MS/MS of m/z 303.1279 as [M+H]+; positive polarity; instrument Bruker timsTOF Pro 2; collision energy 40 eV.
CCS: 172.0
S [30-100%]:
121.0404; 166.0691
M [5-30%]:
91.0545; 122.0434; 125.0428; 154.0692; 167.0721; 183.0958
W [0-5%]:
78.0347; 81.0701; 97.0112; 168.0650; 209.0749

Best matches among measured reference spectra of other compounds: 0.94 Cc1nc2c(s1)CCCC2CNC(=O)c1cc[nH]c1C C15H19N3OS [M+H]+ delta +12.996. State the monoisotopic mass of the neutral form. 302.1201. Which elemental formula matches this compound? C15H18N4OS. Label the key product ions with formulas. 183.0958 C9H15N2S+, 166.0691 C9H12NS+, 154.0692 C8H12NS+, 125.0428 C7H9S+, 121.0404 C6H5N2O+. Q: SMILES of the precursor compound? N(C(=O)NCC1CCCc2sc(C)nc21)c1cccnc1.
